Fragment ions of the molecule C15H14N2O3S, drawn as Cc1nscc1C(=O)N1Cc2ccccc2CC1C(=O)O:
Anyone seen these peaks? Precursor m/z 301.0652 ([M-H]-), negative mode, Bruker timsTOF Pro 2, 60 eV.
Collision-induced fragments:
M/Z & abundance & assignment \\
71.990 & 35 &  \\
98.006 & 100 & C4H4NS- \\
103.052 & 3 &  \\
128.051 & 2 & C9H6N- \\
128.063 & 6 & C10H8- \\
141.072 & 9 &  \\
153.055 & 2 &  \\
153.062 & 3 &  \\
154.065 & 20 &  \\
173.031 & 3 &  \\
182.062 & 11 &  \\
184.042 & 3 &  \\
184.077 & 17 &  \\
185.073 & 2 &  \\
186.038 & 3 &  \\
188.055 & 3 &  \\
215.040 & 6 & C12H9NOS- \\
237.013 & 2 &  \\
Collision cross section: 179.6
